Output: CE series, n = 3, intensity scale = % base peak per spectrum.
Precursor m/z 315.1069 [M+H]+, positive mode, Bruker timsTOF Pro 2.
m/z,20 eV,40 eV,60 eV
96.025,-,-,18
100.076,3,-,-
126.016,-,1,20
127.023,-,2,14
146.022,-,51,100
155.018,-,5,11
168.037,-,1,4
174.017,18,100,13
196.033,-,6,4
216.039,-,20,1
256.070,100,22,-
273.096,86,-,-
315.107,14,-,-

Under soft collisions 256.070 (C11H9F3N3O+) leads; under hard collisions 146.022 (C6H3F3N+) leads.
Question: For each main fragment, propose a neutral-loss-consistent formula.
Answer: 273.096 C11H12F3N4O+; 256.070 C11H9F3N3O+; 216.039 C8H5F3N3O+; 146.022 C6H3F3N+
Question: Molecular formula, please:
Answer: C13H13F3N4O2
Question: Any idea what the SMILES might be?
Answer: c1(C(F)(F)F)ccc(-c2nc(C(C)(C)NC(C)=O)no2)cn1
